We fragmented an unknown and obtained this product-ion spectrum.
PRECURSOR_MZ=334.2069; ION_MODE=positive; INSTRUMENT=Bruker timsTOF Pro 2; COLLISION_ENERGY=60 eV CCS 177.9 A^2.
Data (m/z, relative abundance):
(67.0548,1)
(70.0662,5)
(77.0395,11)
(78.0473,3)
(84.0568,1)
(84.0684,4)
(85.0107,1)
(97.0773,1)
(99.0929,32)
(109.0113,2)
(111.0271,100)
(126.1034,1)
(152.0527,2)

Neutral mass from [M+H]+: 334.2069 - 1.0073 = 333.1996 Da.
formula_candidates=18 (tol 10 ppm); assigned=C17H27N5S; error=+2.7 ppm; rdbe=7
Main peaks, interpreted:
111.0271 C6H7S+, loss of C11H21N5
99.0929 C5H11N2+, loss of C12H17N3S
84.0684 C4H8N2+, loss of C13H20N3S
78.0473 C6H6+, loss of C11H22N5S
70.0662 C4H8N+, loss of C13H20N4S
The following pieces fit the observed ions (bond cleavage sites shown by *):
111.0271 *C(C)c1ccsc1
99.0929 *CN1CCN(*)CC1
84.0684 *N1CCN(*)CC1
The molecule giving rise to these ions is CCCn1c(C)nnc1CN1CCN(C(C)c2ccsc2)CC1 (C17H27N5S).
